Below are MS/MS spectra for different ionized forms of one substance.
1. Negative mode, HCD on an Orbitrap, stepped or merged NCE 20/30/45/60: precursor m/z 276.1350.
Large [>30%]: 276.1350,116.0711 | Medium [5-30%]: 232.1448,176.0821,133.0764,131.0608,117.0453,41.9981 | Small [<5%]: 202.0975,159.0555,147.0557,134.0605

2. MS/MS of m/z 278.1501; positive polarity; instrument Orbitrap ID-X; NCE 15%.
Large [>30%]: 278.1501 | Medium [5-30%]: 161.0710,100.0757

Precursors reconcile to 277.1423 from 276.1350 as [M-H]-, 277.1428 from 278.1501 as [M+H]+.
What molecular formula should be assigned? C14H19N3O3. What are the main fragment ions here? from the [M-H]- precursor, 232.1448 C13H18N3O-, 133.0764 C8H9N2-, 131.0608 C8H7N2-, 117.0453 C7H5N2-, 116.0711 C5H10NO2-. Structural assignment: O=C(O)CCCCNC(=O)C1CCc2ncncc2C1.
